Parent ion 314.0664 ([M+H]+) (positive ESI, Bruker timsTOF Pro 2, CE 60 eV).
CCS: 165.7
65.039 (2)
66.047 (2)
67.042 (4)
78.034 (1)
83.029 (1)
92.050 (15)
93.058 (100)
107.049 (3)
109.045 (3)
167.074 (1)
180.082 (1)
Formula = C14H13F2NO3S
Fragments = 109.045 C7H6F+, 107.049 C7H7O+, 93.058 C6H7N+, 92.050 C6H6N+
Groups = sulfone; benzene ring; pyridine
Smiles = O=S(=O)(Cc1ccncc1)Cc1cccc(OC(F)F)c1
